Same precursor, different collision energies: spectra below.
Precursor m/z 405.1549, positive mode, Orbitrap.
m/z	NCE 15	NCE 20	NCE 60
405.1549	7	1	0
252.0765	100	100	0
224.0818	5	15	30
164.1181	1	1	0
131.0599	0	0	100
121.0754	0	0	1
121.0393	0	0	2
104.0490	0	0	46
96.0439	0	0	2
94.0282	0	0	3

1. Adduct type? [M+H]+
2. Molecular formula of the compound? C22H20N4O4
3. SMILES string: COc1ccc(OC)c(NC(=O)Cn2cccc2-c2nnc(-c3ccccc3)o2)c1
